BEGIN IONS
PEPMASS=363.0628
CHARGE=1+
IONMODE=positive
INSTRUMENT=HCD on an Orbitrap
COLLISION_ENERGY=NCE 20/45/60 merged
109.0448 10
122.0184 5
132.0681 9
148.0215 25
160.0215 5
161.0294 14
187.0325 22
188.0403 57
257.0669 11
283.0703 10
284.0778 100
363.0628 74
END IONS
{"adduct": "[M+H]+", "precursor_ion": "C17H16FN2O2S2+", "diagnostic_ions": "109.0448 = fluorobenzyl", "formula": "C17H15FN2O2S2", "smiles": "CS(=O)(=O)Nc1ccc(-c2csc(Cc3ccc(F)cc3)n2)cc1"}
